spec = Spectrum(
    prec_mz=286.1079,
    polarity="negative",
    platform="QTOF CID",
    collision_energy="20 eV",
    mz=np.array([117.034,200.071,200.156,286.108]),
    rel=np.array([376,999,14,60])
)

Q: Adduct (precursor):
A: [M-H]-
Q: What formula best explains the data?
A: C16H17NO4
Q: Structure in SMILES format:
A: CC(CN(C(=O)c1coc2ccccc12)C1CC1)C(=O)O
